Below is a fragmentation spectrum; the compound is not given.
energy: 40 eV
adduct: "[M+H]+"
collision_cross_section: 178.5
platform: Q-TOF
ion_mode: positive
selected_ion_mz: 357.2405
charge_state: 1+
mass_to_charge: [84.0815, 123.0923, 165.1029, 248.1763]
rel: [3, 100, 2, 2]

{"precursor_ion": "C19H29N6O+", "formula": "C19H28N6O", "rdbe": "9", "smiles": "Cc1nn(C)c(C)c1CCC(=O)N1CCCC1Cn1cc(C2CC2)nn1"}
